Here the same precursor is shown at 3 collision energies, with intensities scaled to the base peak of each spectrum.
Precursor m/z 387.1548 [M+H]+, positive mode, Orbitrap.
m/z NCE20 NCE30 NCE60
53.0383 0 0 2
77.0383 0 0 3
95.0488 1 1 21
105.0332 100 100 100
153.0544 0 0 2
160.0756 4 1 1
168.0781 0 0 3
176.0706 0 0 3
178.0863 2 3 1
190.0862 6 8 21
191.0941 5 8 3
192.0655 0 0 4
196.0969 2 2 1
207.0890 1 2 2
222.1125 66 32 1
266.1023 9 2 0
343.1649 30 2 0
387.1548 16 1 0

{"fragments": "343.1649 C19H23N2O4+, 222.1125 C12H16NO3+, 190.0862 C11H12NO2+, 105.0332 C7H5O+", "formula": "C20H22N2O6", "smiles": "COc1cc(N2CC(CNC(=O)c3ccccc3)OC2=O)cc(OC)c1OC"}
